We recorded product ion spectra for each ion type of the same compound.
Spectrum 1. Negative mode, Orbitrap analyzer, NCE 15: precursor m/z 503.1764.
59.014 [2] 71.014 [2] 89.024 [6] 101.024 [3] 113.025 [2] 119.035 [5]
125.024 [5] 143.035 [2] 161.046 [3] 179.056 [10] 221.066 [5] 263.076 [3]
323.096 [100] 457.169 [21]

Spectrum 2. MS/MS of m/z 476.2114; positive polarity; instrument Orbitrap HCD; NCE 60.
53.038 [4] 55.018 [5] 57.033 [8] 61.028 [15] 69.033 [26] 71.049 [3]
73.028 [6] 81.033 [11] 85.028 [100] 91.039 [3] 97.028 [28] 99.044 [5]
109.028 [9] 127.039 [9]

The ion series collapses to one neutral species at 458.1782 from 503.1764 as [M+HCOO]-, 458.1776 from 476.2114 as [M+NH4]+.
Molecular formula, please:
C21H30O11
For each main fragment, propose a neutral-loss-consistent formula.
from the [M+HCOO]- precursor, 221.066 C8H13O7-; 179.056 C6H11O6-; 125.024 C6H5O3-; 119.035 C4H7O4-; 89.024 C3H5O3-
State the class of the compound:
Carbohydrates and carbohydrate conjugates
What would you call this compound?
2-(hydroxymethyl)-6-[[3,4,5-trihydroxy-6-(4-prop-2-enylphenoxy)oxan-2-yl]methoxy]oxane-3,4,5-triol
Suggested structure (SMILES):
C=CCc1ccc(OC2OC(COC3OC(CO)C(O)C(O)C3O)C(O)C(O)C2O)cc1
